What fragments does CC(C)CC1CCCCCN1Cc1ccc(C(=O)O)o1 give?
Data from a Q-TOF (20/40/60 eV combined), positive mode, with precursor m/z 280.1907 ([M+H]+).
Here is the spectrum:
{69.0341   3, 79.0185   25, 81.0339   7, 97.0291   20, 98.0975   2, 125.0238   100, 154.1594   8, 156.1745   3, 280.1912   61}
CCS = 167.6
